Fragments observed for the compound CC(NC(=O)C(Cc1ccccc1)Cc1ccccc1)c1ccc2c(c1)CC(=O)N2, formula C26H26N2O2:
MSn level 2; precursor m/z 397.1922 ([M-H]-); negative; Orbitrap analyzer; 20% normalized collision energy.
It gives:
strong (above 30% of base peak) | 158.0605
medium (5-30%) | 397.1919 238.1232 146.0606
